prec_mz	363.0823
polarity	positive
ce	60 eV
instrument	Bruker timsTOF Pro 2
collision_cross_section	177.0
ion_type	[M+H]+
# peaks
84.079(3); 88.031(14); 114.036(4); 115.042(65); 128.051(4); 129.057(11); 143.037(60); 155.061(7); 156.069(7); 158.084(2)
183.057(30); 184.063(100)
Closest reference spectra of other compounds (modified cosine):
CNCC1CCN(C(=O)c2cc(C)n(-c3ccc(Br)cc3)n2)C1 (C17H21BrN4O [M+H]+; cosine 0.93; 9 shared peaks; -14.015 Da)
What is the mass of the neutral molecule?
362.0742
Write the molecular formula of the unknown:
C16H19BrN4O
Can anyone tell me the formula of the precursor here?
C16H20BrN4O+
Groups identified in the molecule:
amide, primary amine, benzene ring, pyrrolidine, pyrazole, aryl bromide
Q: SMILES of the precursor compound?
Cc1cc(C(=O)N2CCC(CN)C2)nn1-c1ccc(Br)cc1
